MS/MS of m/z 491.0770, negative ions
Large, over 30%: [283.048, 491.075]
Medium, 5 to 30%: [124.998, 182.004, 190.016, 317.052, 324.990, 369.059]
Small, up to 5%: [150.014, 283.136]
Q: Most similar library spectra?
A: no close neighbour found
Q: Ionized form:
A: [M+HCOO]-
Q: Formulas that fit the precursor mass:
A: C16H14F4N6O3S (+0.8 ppm), C26H14ClF3N2 (-2.2 ppm), C13H16Cl2F4N8O (+6.2 ppm), C10H19F5N6O4S2 (-9.3 ppm); 375 CHNOPSFCl formulas within 10 ppm
Q: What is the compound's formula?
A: C16H14F4N6O3S
Q: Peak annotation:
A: 324.990 C13H4F3N2O3S-; 283.048 C8H10F3N4O2S-
Q: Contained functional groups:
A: sulfonamide; benzene ring; pyrrolidine; trifluoromethyl; aryl fluoride
Q: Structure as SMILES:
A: Cn1nncc1S(=O)(=O)N1CCC(c2nc(-c3ccc(F)cc3)no2)(C(F)(F)F)C1
Q: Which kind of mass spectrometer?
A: Bruker timsTOF Pro 2
Q: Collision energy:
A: stepped 20/40/60 eV
Q: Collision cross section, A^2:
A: 198.1
